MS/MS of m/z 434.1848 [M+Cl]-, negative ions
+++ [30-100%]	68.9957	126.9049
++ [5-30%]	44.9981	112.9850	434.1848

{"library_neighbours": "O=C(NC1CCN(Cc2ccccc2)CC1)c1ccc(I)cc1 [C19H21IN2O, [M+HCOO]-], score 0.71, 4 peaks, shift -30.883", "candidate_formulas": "C22H29N3O4 (-1.0 ppm), C15H26FN9O3 (+2.8 ppm), C16H34ClN3O6 (+4.5 ppm); 31 CHNOPSFCl formulas within 5 ppm", "formula": "C22H29N3O4", "precursor_ion": "C22H29ClN3O4-", "smiles": "COc1ccc(C2(C(=O)NC3CC(Cn4ccnc4)CC3O)CCOCC2)cc1", "instrument": "Orbitrap ID-X, MSn scans merged into one pseudo-MS2", "collision_energy": "merged NCE 15/20/40/60"}
